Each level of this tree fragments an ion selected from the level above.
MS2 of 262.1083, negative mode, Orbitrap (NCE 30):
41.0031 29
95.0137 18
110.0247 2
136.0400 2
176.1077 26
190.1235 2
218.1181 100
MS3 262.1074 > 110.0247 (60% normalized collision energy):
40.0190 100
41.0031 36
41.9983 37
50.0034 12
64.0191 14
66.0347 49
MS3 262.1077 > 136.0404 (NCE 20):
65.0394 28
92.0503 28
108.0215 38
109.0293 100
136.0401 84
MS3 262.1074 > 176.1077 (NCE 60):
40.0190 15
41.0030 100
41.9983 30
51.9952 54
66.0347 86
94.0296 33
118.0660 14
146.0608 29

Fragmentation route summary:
C14H16NO4- -(C9H12O2)-> C5H4NO2-
C14H16NO4- -(C7H10O2)-> C7H6NO2-
C14H16NO4- -(C3H2O3)-> C11H14NO-
Adduct	[M-H]-
Formula	C14H17NO4
Smiles	c1cc(C(=O)O)oc1C(=O)N1CC2CCCCC2C1
